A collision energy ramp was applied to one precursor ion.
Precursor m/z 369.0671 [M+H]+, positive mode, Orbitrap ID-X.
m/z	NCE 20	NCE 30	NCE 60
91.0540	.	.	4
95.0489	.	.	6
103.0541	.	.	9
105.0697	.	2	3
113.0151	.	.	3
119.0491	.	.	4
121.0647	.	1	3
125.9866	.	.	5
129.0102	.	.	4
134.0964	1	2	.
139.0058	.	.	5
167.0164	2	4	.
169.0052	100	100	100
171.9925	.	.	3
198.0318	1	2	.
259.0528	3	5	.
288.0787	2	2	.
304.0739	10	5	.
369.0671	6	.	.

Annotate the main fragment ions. 169.0052 C8H6ClO2+
Molecular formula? C16H17ClN2O4S
Can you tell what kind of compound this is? Benzenesulfonamides
SMILES: COc1ccc(Cl)cc1C(=O)NCCc1ccc(S(N)(=O)=O)cc1
